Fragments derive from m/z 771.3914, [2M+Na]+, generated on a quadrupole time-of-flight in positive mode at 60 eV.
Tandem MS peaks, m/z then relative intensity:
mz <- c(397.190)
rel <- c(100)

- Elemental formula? C21H27FN2O3
